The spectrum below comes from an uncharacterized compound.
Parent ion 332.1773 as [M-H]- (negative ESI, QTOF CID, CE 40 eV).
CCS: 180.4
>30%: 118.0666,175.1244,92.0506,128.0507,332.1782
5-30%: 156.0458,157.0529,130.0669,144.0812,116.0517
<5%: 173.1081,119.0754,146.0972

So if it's [M-H]-, the molecule itself is 332.1773 + 1.0073 = 333.1846 Da.
Taking C21H23N3O from the 26 candidates at 10 ppm (+1.4 ppm error, RDBE 12).
The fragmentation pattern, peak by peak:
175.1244 C11H15N2-, loss of C10H7NO
156.0458 C10H6NO-, loss of C11H16N2
128.0507 C9H6N-, loss of C12H16N2O
118.0666 C8H8N-, loss of C13H14N2O
92.0506 C6H6N-, loss of C15H16N2O
Parts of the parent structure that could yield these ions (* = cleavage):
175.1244 *N1CCC(Nc2ccccc2)CC1
156.0458 *C(=O)Cc1c[nH]c2ccccc12
128.0507 *Cc1c[nH]c2ccccc12
118.0666 *c1c[nH]c2ccccc12
It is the C21H23N3O compound drawn as O=C(Cc1c[nH]c2ccccc12)N1CCC(Nc2ccccc2)CC1.
